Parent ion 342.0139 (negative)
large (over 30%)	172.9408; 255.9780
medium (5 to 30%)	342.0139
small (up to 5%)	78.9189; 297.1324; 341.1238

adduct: [M-H]-
formula: C14H15BrFNO3
precursor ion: C14H14BrFNO3-
fragments: 255.9780 C10H8BrFNO-, 172.9408 C6H3BrF-, 78.9189 Br-
diagnostic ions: 78.9189 = bromide
smiles: CC(CN(C(=O)c1cc(Br)ccc1F)C1CC1)C(=O)O
instrument: Bruker timsTOF Pro 2
collision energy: 20 eV
ccs: 178.2
